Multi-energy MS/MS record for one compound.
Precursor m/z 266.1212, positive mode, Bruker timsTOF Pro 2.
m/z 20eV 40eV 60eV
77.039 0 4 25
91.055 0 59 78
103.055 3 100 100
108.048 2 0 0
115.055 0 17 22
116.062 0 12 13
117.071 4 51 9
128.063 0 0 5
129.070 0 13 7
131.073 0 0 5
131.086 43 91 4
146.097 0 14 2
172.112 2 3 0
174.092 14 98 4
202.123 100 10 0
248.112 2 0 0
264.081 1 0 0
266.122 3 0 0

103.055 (C8H7+) becomes the base peak at high energy, while 202.123 (C13H16NO+) holds that role at low energy.
1. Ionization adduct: [M+H]+
2. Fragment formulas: 202.123 C13H16NO+; 174.092 C11H12NO+; 146.097 C10H12N+; 131.086 C10H11+; 129.070 C10H9+; 117.071 C9H9+; 116.062 C9H8+; 115.055 C9H7+
3. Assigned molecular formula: C14H19NO2S
4. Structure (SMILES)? CS(=O)CCNC(=O)C1(c2ccccc2)CCC1
